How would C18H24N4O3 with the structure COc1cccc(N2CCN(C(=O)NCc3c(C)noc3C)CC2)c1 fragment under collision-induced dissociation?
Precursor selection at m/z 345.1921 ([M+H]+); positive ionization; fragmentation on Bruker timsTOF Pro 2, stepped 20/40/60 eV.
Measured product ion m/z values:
106.0648 4
107.0715 7
110.0595 2
110.0709 4
119.0748 2 C8H9N+
134.0584 3
135.0704 7 C8H9NO+
150.0917 17
176.1098 2 C11H14NO+
190.1122 3 C11H14N2O+
192.1177 2
193.1340 100
219.1132 16
219.1247 3
Collision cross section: 261.4
